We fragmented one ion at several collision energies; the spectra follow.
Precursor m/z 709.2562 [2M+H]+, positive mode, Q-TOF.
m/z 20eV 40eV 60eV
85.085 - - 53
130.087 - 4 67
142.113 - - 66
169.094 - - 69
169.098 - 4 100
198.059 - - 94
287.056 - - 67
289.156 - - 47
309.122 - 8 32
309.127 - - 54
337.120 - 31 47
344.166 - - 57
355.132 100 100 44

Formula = C16H22N2O5S
Name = 1-{3-[4-(methylsulfamoyl)phenyl]propanoyl}piperidine-3-carboxylic acid
Smiles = CNS(=O)(=O)c1ccc(CCC(=O)N2CCCC(C(=O)O)C2)cc1
